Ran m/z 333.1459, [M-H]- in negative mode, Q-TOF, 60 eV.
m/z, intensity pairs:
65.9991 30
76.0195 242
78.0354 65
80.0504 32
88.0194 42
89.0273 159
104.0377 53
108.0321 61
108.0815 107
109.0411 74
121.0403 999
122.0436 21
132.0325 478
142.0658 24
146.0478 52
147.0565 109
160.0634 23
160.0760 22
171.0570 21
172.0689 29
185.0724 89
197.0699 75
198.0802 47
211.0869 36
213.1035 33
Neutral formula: C17H22N2O5
Annotated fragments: 147.0565 C8H7N2O-, 132.0325 C7H4N2O-, 121.0403 C6H5N2O-, 89.0273 C6H3N-, 76.0195 C5H2N-
Write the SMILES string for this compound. CCOC1CC(NC(=O)c2ccc(C(=O)O)cn2)C12CCOCC2
Compound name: 6-{[(1R,3R)-3-ethoxy-7-oxaspiro[3.5]nonan-1-yl]carbamoyl}pyridine-3-carboxylic acid
